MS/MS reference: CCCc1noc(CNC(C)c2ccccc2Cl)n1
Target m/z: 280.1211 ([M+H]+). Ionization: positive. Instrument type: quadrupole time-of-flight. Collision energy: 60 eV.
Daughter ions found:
[
'139.0328': 2
'139.0297': 2
'103.0544': 95
'102.0466': 7
'77.0386': 100
]
CCS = 167.1
